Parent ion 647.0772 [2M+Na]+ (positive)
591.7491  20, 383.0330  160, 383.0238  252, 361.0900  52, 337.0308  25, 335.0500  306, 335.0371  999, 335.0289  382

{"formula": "C12H13ClN4O2S", "instrument": "Bruker timsTOF Pro 2", "collision_energy": "40 eV", "ccs": "242.5"}
